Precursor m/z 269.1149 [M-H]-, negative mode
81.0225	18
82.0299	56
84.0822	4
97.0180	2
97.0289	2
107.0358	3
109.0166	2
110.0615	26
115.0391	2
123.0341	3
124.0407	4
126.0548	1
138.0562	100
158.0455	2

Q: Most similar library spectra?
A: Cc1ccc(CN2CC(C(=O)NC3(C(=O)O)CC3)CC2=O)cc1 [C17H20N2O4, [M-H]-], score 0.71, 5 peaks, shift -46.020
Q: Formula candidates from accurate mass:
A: C12H24ClFOS (+0.5 ppm), C12H18N2O5 (+2.2 ppm), C10H23O6P (-3.9 ppm), C7H19ClN6O3 (+5.4 ppm); 22 CHNOPSFCl formulas within 10 ppm
Q: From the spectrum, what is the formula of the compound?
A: C12H18N2O5
Q: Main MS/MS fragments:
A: 138.0562 C7H8NO2-, 110.0615 C6H8NO-, 84.0822 C5H10N-, 82.0299 C4H4NO-, 81.0225 C4H3NO-
Q: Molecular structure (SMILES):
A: COCCC(NC(=O)c1cc(C(C)C)no1)C(=O)O
Q: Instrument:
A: Bruker timsTOF Pro 2
Q: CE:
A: 40 eV
Q: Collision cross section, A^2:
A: 171.9
